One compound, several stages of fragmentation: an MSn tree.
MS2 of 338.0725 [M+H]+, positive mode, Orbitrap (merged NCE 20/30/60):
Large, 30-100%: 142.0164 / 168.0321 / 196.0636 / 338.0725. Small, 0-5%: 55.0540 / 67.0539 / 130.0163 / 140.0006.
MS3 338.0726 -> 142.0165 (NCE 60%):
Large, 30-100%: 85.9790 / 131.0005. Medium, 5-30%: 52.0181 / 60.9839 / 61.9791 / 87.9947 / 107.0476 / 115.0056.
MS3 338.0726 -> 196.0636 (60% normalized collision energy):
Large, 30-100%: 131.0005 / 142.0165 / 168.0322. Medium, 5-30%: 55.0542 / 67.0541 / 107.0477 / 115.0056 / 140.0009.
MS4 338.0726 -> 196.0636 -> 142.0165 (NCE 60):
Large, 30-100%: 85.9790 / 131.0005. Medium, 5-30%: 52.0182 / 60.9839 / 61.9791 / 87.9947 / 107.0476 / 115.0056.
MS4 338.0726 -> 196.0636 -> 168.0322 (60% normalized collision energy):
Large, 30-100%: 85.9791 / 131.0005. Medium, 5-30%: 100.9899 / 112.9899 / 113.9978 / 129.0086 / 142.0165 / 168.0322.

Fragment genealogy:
C15H17ClN3O2S+ -(C10H12O2S)-> C5H5ClN3+
C15H17ClN3O2S+ -(C6H6O2S)-> C9H11ClN3+ -(C4H6)-> C5H5ClN3+
C15H17ClN3O2S+ -(C6H6O2S)-> C9H11ClN3+ -(C2H4)-> C7H7ClN3+
Q: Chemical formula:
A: C15H16ClN3O2S
Q: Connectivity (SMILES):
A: O=S(=O)(c1ccccc1)C1CCN(c2ncc(Cl)cn2)CC1
